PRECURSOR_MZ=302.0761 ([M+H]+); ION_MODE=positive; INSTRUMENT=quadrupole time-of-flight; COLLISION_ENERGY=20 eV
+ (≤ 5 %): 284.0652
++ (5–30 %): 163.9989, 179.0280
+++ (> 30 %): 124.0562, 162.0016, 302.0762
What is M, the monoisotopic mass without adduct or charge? 301.0685
Precursor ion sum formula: C15H13FN3OS+
Peak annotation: 179.0280 C8H7N2OS+, 162.0016 C8H4NOS+, 124.0562 C7H7FN+
Can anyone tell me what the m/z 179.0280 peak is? C8H7N2OS+
Which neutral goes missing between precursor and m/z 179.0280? C7H6FN
Composition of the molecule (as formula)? C15H12FN3OS
Rings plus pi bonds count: 11
Which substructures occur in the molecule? amide, benzene ring, pyridine, thiazole, aryl fluoride
Compound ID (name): N-[(1R)-1-(3-fluoropyridin-2-yl)ethyl]-1,3-benzothiazole-6-carboxamide
SMILES: CC(NC(=O)c1ccc2ncsc2c1)c1ncccc1F
